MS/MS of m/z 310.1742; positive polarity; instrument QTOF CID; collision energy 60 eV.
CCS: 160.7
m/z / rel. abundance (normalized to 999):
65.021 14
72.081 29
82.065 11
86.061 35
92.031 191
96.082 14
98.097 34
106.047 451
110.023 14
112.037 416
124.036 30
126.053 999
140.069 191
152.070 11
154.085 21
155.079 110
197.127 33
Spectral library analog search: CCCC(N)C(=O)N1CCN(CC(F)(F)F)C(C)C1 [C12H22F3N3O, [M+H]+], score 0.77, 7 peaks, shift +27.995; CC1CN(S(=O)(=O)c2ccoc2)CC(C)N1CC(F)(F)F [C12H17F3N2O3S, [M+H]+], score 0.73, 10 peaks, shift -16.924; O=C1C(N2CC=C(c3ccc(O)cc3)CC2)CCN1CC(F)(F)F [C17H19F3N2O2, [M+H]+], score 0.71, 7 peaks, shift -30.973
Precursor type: [M+H]+
Best-fit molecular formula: C13H22F3N3O2
Can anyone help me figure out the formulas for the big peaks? 155.079 C5H10F3N2+, 140.069 C5H9F3N+, 126.053 C4H7F3N+, 112.037 C3H5F3N+, 106.047 C4H6F2N+, 98.097 C6H12N+, 92.031 C3H4F2N+, 86.061 C4H8NO+
Equivalents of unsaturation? 3
Report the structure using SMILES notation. CC(=O)NC(C)C(=O)N1CCN(CC(F)(F)F)CC(C)C1
Record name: N-{1-[6-methyl-4-(2,2,2-trifluoroethyl)-1,4-diazepan-1-yl]-1-oxopropan-2-yl}acetamide
